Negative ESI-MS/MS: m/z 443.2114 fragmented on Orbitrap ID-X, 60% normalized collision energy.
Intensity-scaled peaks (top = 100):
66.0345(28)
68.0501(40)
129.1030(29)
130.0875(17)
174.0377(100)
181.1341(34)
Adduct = [M-H]-
Formula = C23H32N4O3S
Smiles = CC(NC(=O)C1CC(O)CN1C(=O)C(N)C(C)(C)C)c1ccc(-c2scnc2C)cc1
Name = E3 ligase Ligand 1A
